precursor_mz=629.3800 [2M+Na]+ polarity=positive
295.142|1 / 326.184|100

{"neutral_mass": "303.1947", "formula": "C17H25N3O2", "groups": "amide, urea, benzene ring", "smiles": "CNC(=O)NCC(=O)NCC1(Cc2ccccc2)CCCC1", "instrument": "Bruker timsTOF Pro 2", "collision_energy": "20/40/60 eV combined", "ccs": "251.1"}
